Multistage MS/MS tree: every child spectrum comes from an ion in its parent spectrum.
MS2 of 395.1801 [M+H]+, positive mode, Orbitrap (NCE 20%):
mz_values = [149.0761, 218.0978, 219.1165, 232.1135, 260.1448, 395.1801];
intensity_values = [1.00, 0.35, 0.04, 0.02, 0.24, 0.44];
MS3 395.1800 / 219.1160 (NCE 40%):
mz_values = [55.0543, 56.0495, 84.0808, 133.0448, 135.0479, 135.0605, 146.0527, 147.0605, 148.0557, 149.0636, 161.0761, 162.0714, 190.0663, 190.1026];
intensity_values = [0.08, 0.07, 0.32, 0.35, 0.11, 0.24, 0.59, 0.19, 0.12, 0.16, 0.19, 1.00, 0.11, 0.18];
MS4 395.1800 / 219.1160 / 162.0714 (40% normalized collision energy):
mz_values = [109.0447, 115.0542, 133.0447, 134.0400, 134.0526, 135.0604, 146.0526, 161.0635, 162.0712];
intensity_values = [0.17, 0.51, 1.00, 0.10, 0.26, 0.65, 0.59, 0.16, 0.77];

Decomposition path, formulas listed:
C20H28FN2O3S+, minus C11H9FO gives C9H19N2O2S+
Question: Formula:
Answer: C20H27FN2O3S
Question: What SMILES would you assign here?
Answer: O=C(N1CCC(N2CCS(=O)(=O)CC2)CC1)C1(c2cccc(F)c2)CCC1
